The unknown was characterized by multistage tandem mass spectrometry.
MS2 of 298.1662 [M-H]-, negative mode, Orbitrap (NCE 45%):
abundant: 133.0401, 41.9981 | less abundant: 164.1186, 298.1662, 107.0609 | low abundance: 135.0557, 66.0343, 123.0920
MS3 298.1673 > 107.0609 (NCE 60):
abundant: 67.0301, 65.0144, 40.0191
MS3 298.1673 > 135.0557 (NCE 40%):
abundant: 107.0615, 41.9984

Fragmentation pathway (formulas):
C16H20N5O- -(C10H13N3O)-> C6H7N2-
C16H20N5O- -(C9H13N3)-> C7H7N2O-
{"formula": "C16H21N5O", "smiles": "Cc1cc(NC(=O)N2CCC(Cc3cnn(C)c3)C2)ccn1"}
